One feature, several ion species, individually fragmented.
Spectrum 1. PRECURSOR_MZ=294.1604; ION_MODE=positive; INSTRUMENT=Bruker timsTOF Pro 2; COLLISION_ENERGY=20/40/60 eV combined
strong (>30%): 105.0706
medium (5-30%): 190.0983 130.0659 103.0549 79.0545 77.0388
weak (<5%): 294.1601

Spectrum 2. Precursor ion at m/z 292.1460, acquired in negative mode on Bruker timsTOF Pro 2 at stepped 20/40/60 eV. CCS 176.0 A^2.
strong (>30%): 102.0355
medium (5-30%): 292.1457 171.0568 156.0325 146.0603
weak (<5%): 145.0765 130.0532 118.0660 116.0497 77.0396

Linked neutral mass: 293.1531 from 294.1604 as [M+H]+, 293.1533 from 292.1460 as [M-H]-
Formula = C18H19N3O
Fragments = from the [M-H]- precursor, 171.0568 C10H7N2O-; 156.0325 C9H4N2O-; 146.0603 C9H8NO-; 118.0660 C8H8N-; 102.0355 C7H4N-
Smiles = CC(NC(=O)NC(C)c1ccc(C#N)cc1)c1ccccc1
